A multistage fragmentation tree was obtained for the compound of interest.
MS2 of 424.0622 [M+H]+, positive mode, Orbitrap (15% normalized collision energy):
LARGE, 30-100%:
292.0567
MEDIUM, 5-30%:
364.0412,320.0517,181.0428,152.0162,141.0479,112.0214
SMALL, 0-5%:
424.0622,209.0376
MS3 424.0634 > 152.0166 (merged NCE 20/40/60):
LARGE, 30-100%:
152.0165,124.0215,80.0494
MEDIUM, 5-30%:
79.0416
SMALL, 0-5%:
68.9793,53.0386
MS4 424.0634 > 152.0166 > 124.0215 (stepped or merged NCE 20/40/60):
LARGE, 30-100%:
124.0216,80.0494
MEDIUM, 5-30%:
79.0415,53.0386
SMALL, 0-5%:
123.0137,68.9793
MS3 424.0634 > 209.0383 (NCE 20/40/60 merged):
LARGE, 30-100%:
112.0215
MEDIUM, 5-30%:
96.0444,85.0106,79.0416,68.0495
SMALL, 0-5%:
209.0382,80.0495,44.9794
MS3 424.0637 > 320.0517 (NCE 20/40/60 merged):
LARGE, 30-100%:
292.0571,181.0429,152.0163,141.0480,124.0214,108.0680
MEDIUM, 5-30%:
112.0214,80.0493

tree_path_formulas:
C17H18N3O6S2+ -(C10H12N2O5S)-> C7H6NOS+ -(CO)-> C6H6NS+
C17H18N3O6S2+ -(C3H4O4)-> C14H14N3O2S2+
Give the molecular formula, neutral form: C17H17N3O6S2. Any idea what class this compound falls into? Amino acids, peptides, and analogues. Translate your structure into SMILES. CC(=O)OCC1=C(C(=O)O)N2C(=O)C(NC(=O)CSc3ccncc3)C2SC1. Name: cephapirin.
